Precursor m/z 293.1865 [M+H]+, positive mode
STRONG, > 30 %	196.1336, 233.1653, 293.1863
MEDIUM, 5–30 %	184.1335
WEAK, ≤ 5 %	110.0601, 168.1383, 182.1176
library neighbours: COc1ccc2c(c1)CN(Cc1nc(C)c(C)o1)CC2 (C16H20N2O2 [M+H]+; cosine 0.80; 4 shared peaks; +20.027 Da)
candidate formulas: C16H24N2O3 (+1.8 ppm), C11H25ClN6O (+4.7 ppm), C16H27ClF2 (+7.8 ppm); 13 CHNOPSFCl formulas within 10 ppm
formula: C16H24N2O3
fragments: 233.1653 C14H21N2O+, 196.1336 C11H18NO2+, 184.1335 C10H18NO2+
smiles: CCc1cnc(CN2C(C(=O)OC)CC3CCCCC32)o1
instrument: Bruker timsTOF Pro 2
collision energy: 20 eV
ccs: 167.6
